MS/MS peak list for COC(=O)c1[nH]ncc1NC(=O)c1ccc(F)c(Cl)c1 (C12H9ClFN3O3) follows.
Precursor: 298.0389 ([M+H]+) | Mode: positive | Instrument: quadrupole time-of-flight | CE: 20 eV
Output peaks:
136.0143 [167] <C5H2N3O2+>
156.9858 [820] <C7H3ClFO+>
266.0140 [999] <C11H6ClFN3O2+>
280.0286 [88] <C12H8ClFN3O2+>
